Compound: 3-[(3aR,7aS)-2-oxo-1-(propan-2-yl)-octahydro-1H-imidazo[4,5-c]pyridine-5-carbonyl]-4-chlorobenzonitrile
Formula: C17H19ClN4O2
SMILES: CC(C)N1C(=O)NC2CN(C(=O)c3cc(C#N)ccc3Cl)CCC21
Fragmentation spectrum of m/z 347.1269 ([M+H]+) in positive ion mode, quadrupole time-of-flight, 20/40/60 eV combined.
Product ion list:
347.1274 <32%> / 305.0805 <44%> / 288.0537 <2%> / 163.9918 <100%> / 135.9954 <16%> / 100.0186 <5%>
Ion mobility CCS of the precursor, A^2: 179.2
